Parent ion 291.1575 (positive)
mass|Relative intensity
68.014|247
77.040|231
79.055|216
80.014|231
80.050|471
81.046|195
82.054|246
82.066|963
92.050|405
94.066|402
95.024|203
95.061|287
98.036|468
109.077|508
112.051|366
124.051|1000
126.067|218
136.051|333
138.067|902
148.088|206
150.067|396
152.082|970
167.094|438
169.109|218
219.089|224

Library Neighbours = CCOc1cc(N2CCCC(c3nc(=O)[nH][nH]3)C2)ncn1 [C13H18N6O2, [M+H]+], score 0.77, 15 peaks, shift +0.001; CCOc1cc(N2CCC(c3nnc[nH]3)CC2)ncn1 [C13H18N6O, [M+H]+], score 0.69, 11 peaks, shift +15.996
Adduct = [M+H]+
Formula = C13H18N6O2
Fragments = 167.094 C7H11N4O+, 152.082 C7H10N3O+, 150.067 C7H8N3O+, 138.067 C6H8N3O+, 124.051 C5H6N3O+, 98.036 C3H4N3O+, 82.066 C5H8N+, 80.050 C5H6N+
Groups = piperidine; pyrimidine
Smiles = CCOc1cc(N2CCC(c3nc(=O)[nH][nH]3)CC2)ncn1
Instrument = Bruker timsTOF Pro 2
Collision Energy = 60 eV
Ccs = 173.1
